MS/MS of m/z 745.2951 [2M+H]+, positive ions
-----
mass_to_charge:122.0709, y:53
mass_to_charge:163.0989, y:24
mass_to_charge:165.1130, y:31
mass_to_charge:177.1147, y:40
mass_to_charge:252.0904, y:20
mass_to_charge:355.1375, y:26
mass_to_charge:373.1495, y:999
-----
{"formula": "C18H20N4O5", "smiles": "C(=O)(COc1ccc(C(=O)O)cc1OC)N1CCN(c2ncccn2)CC1", "instrument": "Bruker timsTOF Pro 2", "collision_energy": "20/40/60 eV combined", "ccs": "262.1"}
